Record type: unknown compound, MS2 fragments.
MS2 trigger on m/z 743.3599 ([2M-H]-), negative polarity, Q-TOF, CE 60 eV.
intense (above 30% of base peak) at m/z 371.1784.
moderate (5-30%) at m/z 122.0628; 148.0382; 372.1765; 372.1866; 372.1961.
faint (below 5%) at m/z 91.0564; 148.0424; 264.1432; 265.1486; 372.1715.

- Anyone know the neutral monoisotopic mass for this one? 372.1838
- Exercise: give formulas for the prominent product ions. 371.1784 C24H23N2O2-, 122.0628 C7H8NO-, 91.0564 C7H7-
- Best-fit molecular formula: C24H24N2O2
- Sum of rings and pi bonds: 14
- Structure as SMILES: O=C(CCc1ccc(=O)[nH]c1)NC(c1ccccc1)C1CC1c1ccccc1
